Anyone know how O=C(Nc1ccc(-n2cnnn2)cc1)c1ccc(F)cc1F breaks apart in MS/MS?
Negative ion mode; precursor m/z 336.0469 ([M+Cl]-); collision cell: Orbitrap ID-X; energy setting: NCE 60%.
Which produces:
# Major (30-100%)
93.014 [C6H2F-], 158.035, 113.020 [C6H3F2-], 252.056
# Moderate (5-30%)
251.049, 223.054, 131.048, 225.046, 131.024, 130.040 [C7H4N3-]
# Minor (0-5%)
232.050
